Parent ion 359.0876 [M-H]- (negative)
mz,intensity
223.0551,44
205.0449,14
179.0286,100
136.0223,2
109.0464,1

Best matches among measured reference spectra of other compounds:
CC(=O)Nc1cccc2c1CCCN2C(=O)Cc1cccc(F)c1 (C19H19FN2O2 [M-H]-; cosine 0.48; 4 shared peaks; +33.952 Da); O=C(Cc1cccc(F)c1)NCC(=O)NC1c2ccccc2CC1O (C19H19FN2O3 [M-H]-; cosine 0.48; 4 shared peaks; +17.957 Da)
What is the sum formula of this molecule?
C18H17FN2O3S
Report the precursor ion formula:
C18H16FN2O3S-
Give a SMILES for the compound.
Cc1sc2nc(C(C)OC(=O)Cc3ccc(F)cc3)[nH]c(=O)c2c1C
Library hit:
1-{5,6-dimethyl-4-oxo-3H,4H-thieno[2,3-d]pyrimidin-2-yl}ethyl 2-(4-fluorophenyl)acetate
Which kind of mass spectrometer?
Bruker timsTOF Pro 2
Collision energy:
40 eV
CCS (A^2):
185.4
